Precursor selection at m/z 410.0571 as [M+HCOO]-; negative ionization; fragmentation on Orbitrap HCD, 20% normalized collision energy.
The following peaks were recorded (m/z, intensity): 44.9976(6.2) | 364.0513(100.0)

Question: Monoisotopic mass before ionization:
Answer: 365.0585
Question: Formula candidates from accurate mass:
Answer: C17H8F5N3O (+0.4 ppm), C18H17Cl2NO3 (+1.0 ppm), C17H11N5O3S (+1.7 ppm), C14H10ClF2N7O (-4.0 ppm); 61 CHNOPSFCl formulas within 5 ppm
Question: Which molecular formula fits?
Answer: C18H17Cl2NO3
Question: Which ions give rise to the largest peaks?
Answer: 364.0513 C18H16Cl2NO3-; 44.9976 CHO2-
Question: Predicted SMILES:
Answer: CC(C)C(=O)Nc1cccc(C(=O)OCc2ccc(Cl)c(Cl)c2)c1
Question: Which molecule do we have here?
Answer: 3,4-dichlorobenzyl 3-(isobutyrylamino)benzoate
